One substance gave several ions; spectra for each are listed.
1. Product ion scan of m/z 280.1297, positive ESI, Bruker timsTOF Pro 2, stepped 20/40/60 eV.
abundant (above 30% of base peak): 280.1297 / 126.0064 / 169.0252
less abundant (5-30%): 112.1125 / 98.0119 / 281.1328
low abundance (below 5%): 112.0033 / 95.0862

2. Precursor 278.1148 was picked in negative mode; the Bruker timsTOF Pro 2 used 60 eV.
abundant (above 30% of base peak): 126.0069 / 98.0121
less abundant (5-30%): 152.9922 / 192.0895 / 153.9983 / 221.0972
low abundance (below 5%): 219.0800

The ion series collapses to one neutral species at 279.1224 from 280.1297 as [M+H]+, 279.1221 from 278.1148 as [M-H]-.
{"formula": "C13H17N3O4", "fragments": "from the [M+H]+ precursor, 169.0252 C6H5N2O4+; 126.0064 C4H2N2O3+; 112.1125 C7H14N+; 112.0033 C4H2NO3+; 98.0119 C3H2N2O2+", "smiles": "COc1c(C(=O)N2CC3CCCC3C2)[nH]c(=O)[nH]c1=O"}
